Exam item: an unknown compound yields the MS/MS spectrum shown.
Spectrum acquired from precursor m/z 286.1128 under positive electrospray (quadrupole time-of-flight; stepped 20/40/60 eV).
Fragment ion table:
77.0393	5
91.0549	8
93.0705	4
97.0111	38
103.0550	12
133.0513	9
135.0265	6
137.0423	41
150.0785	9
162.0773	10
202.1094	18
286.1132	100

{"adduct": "[M+H]+", "formula": "C14H15N5S", "smiles": "Cn1ncc2c(N3CCCC3c3ccsc3)ncnc21"}
